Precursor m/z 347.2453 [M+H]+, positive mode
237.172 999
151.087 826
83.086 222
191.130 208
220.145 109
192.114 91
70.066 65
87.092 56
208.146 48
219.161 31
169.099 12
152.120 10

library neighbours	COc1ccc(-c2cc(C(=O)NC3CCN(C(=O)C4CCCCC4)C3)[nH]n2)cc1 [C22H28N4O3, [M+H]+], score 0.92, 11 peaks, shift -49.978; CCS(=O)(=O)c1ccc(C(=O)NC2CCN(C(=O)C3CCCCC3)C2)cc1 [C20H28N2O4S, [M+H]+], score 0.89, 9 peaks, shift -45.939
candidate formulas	C16H31FN4O3 (0.0 ppm), C19H30N4O2 (+3.3 ppm), C19H38OS2 (+4.7 ppm), C14H31ClN8 (+5.8 ppm), C12H27FN10O (+7.8 ppm); 15 CHNOPSFCl formulas within 10 ppm
formula	C19H30N4O2
fragments	237.172 C12H21N4O+, 220.145 C12H18N3O+, 192.114 C10H14N3O+, 191.130 C10H15N4+, 151.087 C8H11N2O+, 87.092 C4H11N2+, 83.086 C6H11+, 70.066 C4H8N+
groups	amide, pyrrolidine, pyrazole
smiles	CC(C)Cc1cc(C(=O)NC2CCN(C(=O)C3CCCCC3)C2)[nH]n1
instrument	Bruker timsTOF Pro 2
collision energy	40 eV
ccs	194.8
